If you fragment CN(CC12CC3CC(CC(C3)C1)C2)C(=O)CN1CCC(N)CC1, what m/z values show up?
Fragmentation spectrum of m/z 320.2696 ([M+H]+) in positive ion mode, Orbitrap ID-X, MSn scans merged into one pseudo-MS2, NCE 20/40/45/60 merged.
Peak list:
42.0338 245 C2H4N+
44.0494 397 C2H6N+
70.0649 929 C4H8N+
96.0806 430 C6H10N+
113.1071 594 C6H13N2+
149.1323 51 C11H17+
303.2431 175 C19H31N2O+
320.2694 999 C19H34N3O+
